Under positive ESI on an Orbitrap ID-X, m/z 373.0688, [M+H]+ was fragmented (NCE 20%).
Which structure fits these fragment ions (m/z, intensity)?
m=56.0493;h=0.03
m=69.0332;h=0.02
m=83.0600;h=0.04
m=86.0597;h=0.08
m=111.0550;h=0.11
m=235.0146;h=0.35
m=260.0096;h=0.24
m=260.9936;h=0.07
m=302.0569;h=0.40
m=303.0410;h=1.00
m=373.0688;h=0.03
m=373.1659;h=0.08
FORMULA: C13H11F3N6O2S
SMILES: O=C(CCCn1cnnn1)Nc1nc2ccc(OC(F)(F)F)cc2s1
